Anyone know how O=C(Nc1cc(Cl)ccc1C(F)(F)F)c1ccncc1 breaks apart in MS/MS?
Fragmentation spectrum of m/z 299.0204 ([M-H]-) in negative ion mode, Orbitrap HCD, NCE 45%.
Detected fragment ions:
Ion m/z | 41.9980 | 68.9951 | 184.0005 | 193.9980 | 194.9820 | 219.9771 | 271.0245 | 299.0193
I(rel) | 4 | 4 | 12 | 7 | 5 | 100 | 2 | 61
